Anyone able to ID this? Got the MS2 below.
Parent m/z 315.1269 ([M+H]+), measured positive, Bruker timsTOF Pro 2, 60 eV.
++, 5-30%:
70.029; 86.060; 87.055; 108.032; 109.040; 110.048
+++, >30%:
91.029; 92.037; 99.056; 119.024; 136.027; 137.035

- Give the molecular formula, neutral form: C13H16F2N4O3
- What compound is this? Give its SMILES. O=C1CCN(C(=O)Nc2cccnc2OCC(F)F)CCN1
